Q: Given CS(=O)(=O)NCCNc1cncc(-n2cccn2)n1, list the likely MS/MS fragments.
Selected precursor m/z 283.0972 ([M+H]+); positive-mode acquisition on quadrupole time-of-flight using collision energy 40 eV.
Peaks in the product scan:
93.0452 33
108.0561 25
109.0632 16
110.0717 24
120.0559 25
122.0270 17
135.0668 27
136.0743 42
145.0507 20
146.0588 22
147.0668 56
161.0829 16
162.0773 25
174.0777 45
175.0854 25
188.0934 100
Collision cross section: 161.3
